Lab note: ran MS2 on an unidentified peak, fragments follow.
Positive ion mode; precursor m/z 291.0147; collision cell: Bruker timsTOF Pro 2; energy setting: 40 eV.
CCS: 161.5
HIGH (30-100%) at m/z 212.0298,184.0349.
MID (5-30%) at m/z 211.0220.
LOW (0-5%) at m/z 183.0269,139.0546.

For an [M+H-H2O]+ ion, the uncharged species has mass 291.0147 + 17.0033 = 308.0180 Da.
Candidates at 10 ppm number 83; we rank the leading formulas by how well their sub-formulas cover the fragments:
C8H11F3O7S +0.7 ppm, 100%
C14H12O4S2 +0.9 ppm, 100%
C9H7F3N4O3S -3.6 ppm, 100%
C11H10F2O6S +4.5 ppm, 100%
Rather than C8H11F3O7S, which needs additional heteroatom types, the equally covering C14H12O4S2 is selected (+0.9 ppm, RDBE 9).
Sub-formulas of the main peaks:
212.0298 C13H8OS+, loss of CH3O2S
211.0220 C13H7OS+, loss of CH4O2S
184.0349 C12H8S+, loss of C2H3O3S
183.0269 C12H7S+, loss of C2H4O3S
Output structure CS(=O)(=O)c1ccc(Sc2ccccc2C(=O)O)cc1, formula C14H12O4S2.
